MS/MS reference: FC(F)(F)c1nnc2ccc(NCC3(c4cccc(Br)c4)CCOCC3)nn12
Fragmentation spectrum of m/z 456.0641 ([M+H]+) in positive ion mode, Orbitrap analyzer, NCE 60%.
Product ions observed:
idx mz RelativeIntensity label
1 189.0379 100 C6H4F3N4+
2 204.0488 29 C6H5F3N5+
3 187.0422 23
4 168.9643 17 C7H6Br+
5 129.0694 10 C10H9+
6 184.0425 9 C6H4F2N5+
7 141.0255 5
8 216.0490 5 C7H5F3N5+
9 130.0772 4
10 202.0531 3
11 128.0616 3
12 144.0930 3
13 217.0569 2
14 167.0360 2
15 141.0694 2 C11H9+
